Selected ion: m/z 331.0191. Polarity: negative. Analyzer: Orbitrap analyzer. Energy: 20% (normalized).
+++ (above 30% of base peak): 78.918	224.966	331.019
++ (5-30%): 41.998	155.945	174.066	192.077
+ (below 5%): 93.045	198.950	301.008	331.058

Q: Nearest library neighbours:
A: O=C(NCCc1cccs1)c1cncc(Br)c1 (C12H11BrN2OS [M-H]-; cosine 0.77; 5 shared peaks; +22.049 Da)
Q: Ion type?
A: [M-H]-
Q: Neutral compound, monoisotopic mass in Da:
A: 332.0273
Q: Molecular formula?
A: C14H13BrN4O
Q: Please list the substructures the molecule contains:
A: amide; pyridine; aryl bromide
Q: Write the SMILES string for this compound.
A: O=C(NC1CN(c2ccccn2)C1)c1cncc(Br)c1
